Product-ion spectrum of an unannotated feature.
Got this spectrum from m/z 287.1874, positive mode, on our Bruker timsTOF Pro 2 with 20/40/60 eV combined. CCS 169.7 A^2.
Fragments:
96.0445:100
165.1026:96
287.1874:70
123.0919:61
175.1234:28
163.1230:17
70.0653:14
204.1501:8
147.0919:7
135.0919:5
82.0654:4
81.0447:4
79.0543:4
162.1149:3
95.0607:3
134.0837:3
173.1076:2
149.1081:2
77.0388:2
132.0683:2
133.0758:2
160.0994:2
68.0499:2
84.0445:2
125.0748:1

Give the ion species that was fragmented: [M+H]+
Give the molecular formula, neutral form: C16H22N4O
Annotation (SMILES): Cc1cnc(CN2CCCC2c2nc3c([nH]2)CCCC3)o1
